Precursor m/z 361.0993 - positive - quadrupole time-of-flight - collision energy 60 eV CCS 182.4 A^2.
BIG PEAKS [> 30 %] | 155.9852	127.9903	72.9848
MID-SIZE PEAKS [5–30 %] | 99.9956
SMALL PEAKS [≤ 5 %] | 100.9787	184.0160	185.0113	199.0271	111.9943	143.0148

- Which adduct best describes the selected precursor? [M+H]+
- Neutral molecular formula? C15H21ClN2O4S
- Connectivity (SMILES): O=S(=O)(CC)C1CCN(C(=O)c2cnc(OCC)c(Cl)c2)CC1
